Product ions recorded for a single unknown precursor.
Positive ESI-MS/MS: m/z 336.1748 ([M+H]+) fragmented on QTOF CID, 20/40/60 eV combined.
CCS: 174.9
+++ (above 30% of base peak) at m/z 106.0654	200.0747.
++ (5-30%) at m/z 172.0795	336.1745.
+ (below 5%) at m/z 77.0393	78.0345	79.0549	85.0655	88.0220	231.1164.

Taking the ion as [M+H]+, the neutral mass is 336.1748 - 1.0073 = 335.1675 Da.
Note: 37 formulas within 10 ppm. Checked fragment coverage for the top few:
C14H26FN3O3S -1.1 ppm, 95%
C17H25N3O2S +2.3 ppm, 95%
C15H30NO3PS -2.6 ppm, 96%
Tie-break: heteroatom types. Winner C17H25N3O2S (+2.3 ppm, RDBE 7); runner-up C15H30NO3PS needs more element kinds.
Interpreting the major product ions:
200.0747 C9H14NO2S+, loss of C8H12N2
172.0795 C8H14NOS+, loss of C9H12N2O
106.0654 C7H8N+, loss of C10H18N2O2S
77.0393 C6H5+, loss of C11H21N3O2S
Pieces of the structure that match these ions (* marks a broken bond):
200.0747 *C(=O)C1CSCN1C(=O)C(C)(C)C
172.0795 *C1CSCN1C(=O)C(C)(C)C
106.0654 *CCc1ccncc1
Record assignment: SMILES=CN(CCc1ccncc1)C(=O)C1CSCN1C(=O)C(C)(C)C; formula=C17H25N3O2S
